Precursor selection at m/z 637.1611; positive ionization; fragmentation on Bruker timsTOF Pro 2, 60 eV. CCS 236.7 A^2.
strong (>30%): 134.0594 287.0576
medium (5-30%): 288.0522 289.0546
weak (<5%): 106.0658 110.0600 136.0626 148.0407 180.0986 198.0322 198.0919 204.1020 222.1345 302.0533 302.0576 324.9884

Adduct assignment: [2M+H]+. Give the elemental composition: C16H15ClN2O3. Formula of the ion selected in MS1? C32H31Cl2N4O6+. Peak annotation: 302.0576 C16H13ClNO3+, 287.0576 C15H12ClN2O2+, 134.0594 C8H8NO+. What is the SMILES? COC(=O)c1ccc(NCc2cccc(C(N)=O)c2)cc1Cl.
